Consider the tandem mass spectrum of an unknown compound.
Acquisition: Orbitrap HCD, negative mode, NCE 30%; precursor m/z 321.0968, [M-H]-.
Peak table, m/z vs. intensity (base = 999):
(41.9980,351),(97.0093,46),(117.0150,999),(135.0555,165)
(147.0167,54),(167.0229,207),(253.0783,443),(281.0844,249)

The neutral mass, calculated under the [M-H]- assumption, is 321.0968 + 1.0073 = 322.1041 Da.
Only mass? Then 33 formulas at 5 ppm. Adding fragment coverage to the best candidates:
C15H13F3N4O -0.2 ppm, 64%
C8H21F2N4O3PS +0.2 ppm, 82%
C7H17F3N6O3S +1.8 ppm, 80%
C12H14F4N4O2 -3.8 ppm, 90%
Evidence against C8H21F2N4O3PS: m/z 135.0555 is matched only by C7H7N2O- from C12H14F4N4O2.
Result: C12H14F4N4O2 explains the most MS/MS signal at -3.8 ppm, RDBE 6.
Top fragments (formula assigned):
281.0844 C12H11F2N4O2-, loss of F2H2
167.0229 C5H3F4N2-, loss of C7H10N2O2
147.0167 C5H2F3N2-, loss of C7H11FN2O2
135.0555 C7H7N2O-, loss of C5H6F4N2O
41.9980 CNO-, loss of C11H13F4N3O; cyanate
Parts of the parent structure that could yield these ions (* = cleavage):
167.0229 *N1N=C(C(F)F)CC1(*)C(F)F
135.0555 *C(=O)Cn1nc(C)cc1C
Conclusion: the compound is Cc1cc(C)n(CC(=O)N2N=C(C(F)F)CC2(O)C(F)F)n1, formula C12H14F4N4O2.
